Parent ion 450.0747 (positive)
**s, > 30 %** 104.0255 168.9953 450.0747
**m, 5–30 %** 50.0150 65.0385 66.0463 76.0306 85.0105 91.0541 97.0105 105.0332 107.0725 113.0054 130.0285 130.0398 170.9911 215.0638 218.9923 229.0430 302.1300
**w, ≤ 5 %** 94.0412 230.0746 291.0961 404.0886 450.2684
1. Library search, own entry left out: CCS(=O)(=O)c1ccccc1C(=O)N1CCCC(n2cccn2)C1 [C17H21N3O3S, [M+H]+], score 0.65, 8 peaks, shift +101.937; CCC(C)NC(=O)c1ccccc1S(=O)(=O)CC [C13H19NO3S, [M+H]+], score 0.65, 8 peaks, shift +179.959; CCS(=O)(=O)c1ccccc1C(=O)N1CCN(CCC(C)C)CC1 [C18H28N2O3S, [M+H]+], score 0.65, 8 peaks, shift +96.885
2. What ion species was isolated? [M+H]+
3. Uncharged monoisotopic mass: 449.0679
4. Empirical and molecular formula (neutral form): C20H17F2N3O3S2
5. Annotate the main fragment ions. 229.0430 C12H9N2OS+, 218.9923 C8H5F2O3S+, 215.0638 C12H11N2S+, 170.9911 C7H4FO2S+, 168.9953 C7H5O3S+, 105.0332 C7H5O+, 97.0105 C5H5S+, 91.0541 C7H7+
6. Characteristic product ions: 105.0332 = benzoyl
7. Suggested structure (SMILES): Cc1ccc(-n2nc3c(c2NC(=O)c2ccccc2S(=O)(=O)C(F)F)CSC3)cc1
8. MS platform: Orbitrap ID-X, MSn scans merged into one pseudo-MS2
9. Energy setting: merged NCE 20/40/45/60
